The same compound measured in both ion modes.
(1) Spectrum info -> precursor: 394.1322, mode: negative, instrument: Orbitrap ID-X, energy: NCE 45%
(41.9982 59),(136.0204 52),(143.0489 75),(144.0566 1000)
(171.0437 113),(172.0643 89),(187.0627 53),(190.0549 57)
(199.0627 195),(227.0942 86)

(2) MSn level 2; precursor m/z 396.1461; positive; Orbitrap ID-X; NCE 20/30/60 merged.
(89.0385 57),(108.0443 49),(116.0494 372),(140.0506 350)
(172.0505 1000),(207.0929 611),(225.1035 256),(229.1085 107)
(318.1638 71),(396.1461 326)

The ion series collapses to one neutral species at 395.1395 from 394.1322 as [M-H]-; 395.1388 from 396.1461 as [M+H]+.
Q: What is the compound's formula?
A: C20H18FN5O3
Q: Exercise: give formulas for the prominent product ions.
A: from the [M-H]- precursor, 227.0942 C12H11N4O-, 199.0627 C10H7N4O-, 171.0437 C9H5N3O-, 144.0566 C8H6N3-, 143.0489 C8H5N3-
Q: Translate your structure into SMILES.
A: COc1ccc(C2=NOC(CNC(=O)c3cn[nH]c3-c3ccncc3)C2)cc1F
